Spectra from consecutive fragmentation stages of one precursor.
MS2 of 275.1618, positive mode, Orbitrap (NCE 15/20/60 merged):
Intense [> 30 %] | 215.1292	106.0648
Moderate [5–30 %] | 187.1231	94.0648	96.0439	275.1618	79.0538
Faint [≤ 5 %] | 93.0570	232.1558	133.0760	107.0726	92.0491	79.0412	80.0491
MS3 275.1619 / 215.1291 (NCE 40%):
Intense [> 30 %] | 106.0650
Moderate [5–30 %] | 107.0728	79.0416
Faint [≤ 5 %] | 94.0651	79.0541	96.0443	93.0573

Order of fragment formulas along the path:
C13H19N6O+, minus CH4N2O gives C12H15N4+
1. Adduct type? [M+H]+
2. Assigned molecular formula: C13H18N6O
3. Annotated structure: O=C(N)NC(C)(C)c1cn(CCc2cccnc2)nn1
